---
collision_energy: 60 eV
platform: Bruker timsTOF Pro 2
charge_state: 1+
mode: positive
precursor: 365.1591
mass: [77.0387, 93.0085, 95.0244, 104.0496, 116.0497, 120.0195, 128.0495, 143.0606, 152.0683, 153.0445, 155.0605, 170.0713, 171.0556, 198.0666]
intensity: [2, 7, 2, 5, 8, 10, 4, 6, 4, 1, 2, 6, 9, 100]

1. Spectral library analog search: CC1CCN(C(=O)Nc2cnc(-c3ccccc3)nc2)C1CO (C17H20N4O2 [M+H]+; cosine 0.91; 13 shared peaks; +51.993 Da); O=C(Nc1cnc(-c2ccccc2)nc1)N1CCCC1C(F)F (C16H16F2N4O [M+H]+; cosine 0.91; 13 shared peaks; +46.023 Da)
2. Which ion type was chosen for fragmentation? [M+H]+
3. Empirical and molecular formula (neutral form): C18H19F3N4O
4. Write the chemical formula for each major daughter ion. 198.0666 C11H8N3O+; 170.0713 C10H8N3+; 152.0683 C6H9F3N+; 120.0195 C5H2N3O+; 104.0496 C7H6N+
5. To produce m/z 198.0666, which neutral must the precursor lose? C7H12F3N
6. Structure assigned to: 2,2-dimethyl-N-(2-phenylpyrimidin-5-yl)-3-(trifluoromethyl)pyrrolidine-1-carboxamide
7. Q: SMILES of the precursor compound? CC1(C)C(C(F)(F)F)CCN1C(=O)Nc1cnc(-c2ccccc2)nc1
